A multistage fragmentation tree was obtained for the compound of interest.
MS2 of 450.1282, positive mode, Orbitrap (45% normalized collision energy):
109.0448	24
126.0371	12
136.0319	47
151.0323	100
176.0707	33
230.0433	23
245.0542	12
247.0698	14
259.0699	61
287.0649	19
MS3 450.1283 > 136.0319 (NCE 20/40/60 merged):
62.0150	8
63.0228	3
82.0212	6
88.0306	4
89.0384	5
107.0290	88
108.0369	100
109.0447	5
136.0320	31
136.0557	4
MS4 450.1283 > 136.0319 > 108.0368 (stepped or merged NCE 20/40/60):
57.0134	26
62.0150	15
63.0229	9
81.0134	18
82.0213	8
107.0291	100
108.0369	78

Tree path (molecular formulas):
C24H21FN3O3S+ -(C16H16N3O2S)-> C8H5FO+ -(CO)-> C7H5F+
Anyone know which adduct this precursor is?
[M+H]+
Assigned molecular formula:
C24H20FN3O3S
Structure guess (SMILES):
O=C1NCCc2c(OCC(=O)N3N=C(c4cccs4)CC3c3ccc(F)cc3)cccc21
